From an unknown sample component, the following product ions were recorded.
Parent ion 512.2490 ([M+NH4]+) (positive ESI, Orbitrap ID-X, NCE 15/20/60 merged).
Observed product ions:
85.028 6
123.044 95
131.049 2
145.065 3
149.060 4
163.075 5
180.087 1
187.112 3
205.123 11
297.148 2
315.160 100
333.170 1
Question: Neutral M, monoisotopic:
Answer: 494.2152
Question: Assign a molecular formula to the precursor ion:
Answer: C25H38NO10+
Question: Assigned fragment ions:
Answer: 315.160 C19H23O4+; 205.123 C13H17O2+; 187.112 C13H15O+; 163.075 C10H11O2+; 149.060 C9H9O2+; 145.065 C10H9O+; 123.044 C7H7O2+; 85.028 C4H5O2+
Question: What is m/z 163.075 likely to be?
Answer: C10H11O2+
Question: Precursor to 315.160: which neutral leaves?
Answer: C6H15NO6
Question: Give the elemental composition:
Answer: C25H34O10
Question: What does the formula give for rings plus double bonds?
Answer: 9
Question: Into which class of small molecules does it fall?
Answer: Phenylpropanoids and polyketides > Diarylheptanoids > Linear diarylheptanoids
Question: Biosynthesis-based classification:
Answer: Shikimates and Phenylpropanoids; Diarylheptanoids; Linear diarylheptanoids
Question: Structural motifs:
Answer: phenol, alcohol, glycoside, benzene ring
Question: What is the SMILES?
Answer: OC1C(CO)OC(OC(CCCCc2ccc(O)c(O)c2)CCc2ccc(O)c(O)c2)C(O)C1O
Question: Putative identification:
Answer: Rubranoside A
